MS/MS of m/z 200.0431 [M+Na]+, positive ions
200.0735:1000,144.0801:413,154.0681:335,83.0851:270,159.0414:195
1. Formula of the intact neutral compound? C8H7N3O2
2. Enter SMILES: Cn1c(C(=O)O)nc2ncccc21
3. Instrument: Orbitrap ID-X
4. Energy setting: NCE 30
